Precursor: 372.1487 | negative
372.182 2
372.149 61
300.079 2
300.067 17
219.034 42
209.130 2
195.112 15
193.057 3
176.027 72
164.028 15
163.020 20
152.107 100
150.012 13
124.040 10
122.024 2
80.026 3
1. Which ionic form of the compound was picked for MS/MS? [M-H]-
2. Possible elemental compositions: C17H27NO6S (+0.2 ppm), C20H24ClN3O2 (+0.7 ppm), C13H26F2N3O5P (-4.9 ppm), C21H19N5O2 (+5.6 ppm); 71 CHNOPSFCl formulas within 10 ppm
3. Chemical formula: C20H24ClN3O2
4. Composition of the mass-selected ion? C20H23ClN3O2-
5. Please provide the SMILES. CCN(CC)Cc1ccc(C(=O)NCCc2c[nH]c3c(Cl)cccc23)o1
6. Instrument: Bruker timsTOF Pro 2
7. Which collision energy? 40 eV
8. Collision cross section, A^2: 185.4
